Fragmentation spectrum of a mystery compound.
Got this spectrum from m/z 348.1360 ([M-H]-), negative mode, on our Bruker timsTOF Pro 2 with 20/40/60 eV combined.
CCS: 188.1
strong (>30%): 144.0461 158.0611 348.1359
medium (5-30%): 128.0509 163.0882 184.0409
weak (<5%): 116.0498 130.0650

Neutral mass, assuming [M-H]-: 348.1360 + 1.0073 = 349.1433 Da.
There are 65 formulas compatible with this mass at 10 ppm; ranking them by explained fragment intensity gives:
C13H19N9OS -0.1 ppm, 97%
C17H20FN3O4 -1.5 ppm, 97%
C20H19N3O3 +1.8 ppm, 97%
Result: C20H19N3O3 (+1.8 ppm, RDBE 13). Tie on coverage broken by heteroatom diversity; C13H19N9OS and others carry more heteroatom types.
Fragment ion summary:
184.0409 C11H6NO2-, loss of C9H12N2O
163.0882 C9H11N2O-, loss of C11H7NO2
158.0611 C10H8NO-, loss of C10H10N2O2
144.0461 C9H6NO-, loss of C11H12N2O2
128.0509 C9H6N-, loss of C11H12N2O3
Each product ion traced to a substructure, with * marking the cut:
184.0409 *C(=O)Cn1c(=O)ccc2ccccc21
163.0882 *Nc1cccc(C(=O)N(C)C)c1
158.0611 *Cn1c(=O)ccc2ccccc21
144.0461 *n1c(=O)ccc2ccccc21
We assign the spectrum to N,N-dimethyl-3-[2-(2-oxo-1,2-dihydroquinolin-1-yl)acetamido]benzamide, formula C20H19N3O3, SMILES CN(C)C(=O)c1cccc(NC(=O)Cn2c(=O)ccc3ccccc32)c1.
